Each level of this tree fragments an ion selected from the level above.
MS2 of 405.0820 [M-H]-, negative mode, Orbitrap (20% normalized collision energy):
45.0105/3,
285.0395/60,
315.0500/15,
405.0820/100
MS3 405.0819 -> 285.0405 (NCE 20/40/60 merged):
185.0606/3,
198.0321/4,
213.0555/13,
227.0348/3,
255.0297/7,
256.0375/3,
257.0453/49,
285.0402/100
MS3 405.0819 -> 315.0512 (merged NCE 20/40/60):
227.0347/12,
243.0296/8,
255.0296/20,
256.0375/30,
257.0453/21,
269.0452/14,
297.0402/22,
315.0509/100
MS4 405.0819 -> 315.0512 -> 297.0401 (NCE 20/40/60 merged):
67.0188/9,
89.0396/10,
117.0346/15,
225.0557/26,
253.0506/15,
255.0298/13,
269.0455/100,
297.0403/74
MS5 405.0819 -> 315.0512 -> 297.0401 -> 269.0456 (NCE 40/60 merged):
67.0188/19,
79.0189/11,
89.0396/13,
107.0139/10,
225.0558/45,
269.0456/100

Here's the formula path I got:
C19H17O10- -(C4H8O4)-> C15H9O6-
C19H17O10- -(C3H6O3)-> C16H11O7- -(H2O)-> C16H9O6- -(CO)-> C15H9O5-
{"formula": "C19H18O10", "class": "Organoheterocyclic compounds > Benzopyrans", "np_class": "Shikimates and Phenylpropanoids / Xanthones / Plant xanthones", "smiles": "O=c1c2cc(O)ccc2oc2cc(O)c(C3OC(CO)C(O)C(O)C3O)c(O)c12", "name": "Neolancerin", "main_genus": "Hypericum"}
